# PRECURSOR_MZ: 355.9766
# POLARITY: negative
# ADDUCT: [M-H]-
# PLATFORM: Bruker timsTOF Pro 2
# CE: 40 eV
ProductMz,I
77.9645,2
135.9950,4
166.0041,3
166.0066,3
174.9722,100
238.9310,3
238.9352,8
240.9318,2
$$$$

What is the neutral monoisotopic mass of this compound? 356.9841. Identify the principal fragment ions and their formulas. 238.9352 C7H5Cl2O3S-; 174.9722 C7H5Cl2O-. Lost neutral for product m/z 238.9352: C4H7NO3. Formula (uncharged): C11H13Cl2NO6S. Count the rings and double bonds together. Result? 5. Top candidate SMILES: c1(Cl)c(S(=O)(=O)NC(CO)C(=O)OC)ccc(OC)c1Cl.
